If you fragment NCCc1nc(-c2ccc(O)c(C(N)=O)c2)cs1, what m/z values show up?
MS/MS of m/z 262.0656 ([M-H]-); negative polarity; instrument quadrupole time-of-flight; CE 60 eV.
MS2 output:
116.0266 ... 2.8
117.0339 ... 11.3
118.0295 ... 16.3
120.0040 ... 6.2
142.0299 ... 3.9
143.0244 ... 9.5
144.9988 ... 3.6
147.9984 ... 100.0
172.9942 ... 42.3
